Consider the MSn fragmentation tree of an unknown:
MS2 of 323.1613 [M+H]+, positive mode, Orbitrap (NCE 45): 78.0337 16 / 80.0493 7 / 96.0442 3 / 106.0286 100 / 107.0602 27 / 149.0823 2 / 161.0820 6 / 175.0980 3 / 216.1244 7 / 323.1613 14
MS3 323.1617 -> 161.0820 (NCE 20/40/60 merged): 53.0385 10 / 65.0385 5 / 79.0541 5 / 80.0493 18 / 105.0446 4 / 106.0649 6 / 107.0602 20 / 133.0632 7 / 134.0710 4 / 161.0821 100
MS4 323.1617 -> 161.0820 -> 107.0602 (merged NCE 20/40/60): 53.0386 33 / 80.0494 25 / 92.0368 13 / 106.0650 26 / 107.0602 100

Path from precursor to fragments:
C17H19N6O+ -(C9H10N2O)-> C8H9N4+ -(C2H2N2)-> C6H7N2+
formula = C17H18N6O
smiles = Cc1cccc2nnc(N3CCN(C(=O)c4cccnc4)CC3)n12
name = 1-{5-METHYL-[1,2,4]TRIAZOLO[4,3-A]PYRIDIN-3-YL}-4-(PYRIDINE-3-CARBONYL)PIPERAZINE
